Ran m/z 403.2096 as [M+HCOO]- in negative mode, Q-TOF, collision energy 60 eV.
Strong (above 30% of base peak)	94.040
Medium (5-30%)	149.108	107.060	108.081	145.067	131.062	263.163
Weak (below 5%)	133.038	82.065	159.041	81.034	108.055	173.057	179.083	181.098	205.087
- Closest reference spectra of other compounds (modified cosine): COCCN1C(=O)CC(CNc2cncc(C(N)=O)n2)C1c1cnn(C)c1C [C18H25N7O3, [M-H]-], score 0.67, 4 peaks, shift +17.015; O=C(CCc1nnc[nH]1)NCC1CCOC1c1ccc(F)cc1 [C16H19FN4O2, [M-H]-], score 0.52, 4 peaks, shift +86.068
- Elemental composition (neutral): C18H26N6O2
- Please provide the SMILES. COCCN1C(=O)CC(CNc2cnccn2)C1c1cnn(C(C)C)c1
